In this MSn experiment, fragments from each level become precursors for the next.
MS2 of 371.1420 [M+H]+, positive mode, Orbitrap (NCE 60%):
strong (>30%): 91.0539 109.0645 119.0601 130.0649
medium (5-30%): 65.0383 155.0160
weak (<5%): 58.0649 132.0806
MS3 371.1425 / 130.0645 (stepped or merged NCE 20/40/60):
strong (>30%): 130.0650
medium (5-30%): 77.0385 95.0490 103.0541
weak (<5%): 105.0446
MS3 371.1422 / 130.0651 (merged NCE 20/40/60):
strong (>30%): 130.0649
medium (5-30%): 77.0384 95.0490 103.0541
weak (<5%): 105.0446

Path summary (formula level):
C20H23N2O3S+, minus C11H15NO3S gives C9H8N+
C20H23N2O3S+, minus C11H15NO3S gives C9H8N+
Neutral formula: C20H22N2O3S
Report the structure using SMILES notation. Cc1ccc(S(=O)(=O)N2Cc3ccccc3CC2C(=O)N2CCC2)cc1
